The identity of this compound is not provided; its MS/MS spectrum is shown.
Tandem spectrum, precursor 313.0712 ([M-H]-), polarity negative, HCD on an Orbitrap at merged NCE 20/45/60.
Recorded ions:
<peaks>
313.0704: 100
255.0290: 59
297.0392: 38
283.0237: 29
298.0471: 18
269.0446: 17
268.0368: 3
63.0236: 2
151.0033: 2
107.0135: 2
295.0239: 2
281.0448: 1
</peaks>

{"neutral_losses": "CH3 (a methyl radical) to 298.0471", "formula": "C17H14O6", "smiles": "COc1ccc(-c2cc(=O)c3c(O)cc(O)cc3o2)cc1OC", "name": "4'-METHYLCHRYSOERIOL"}
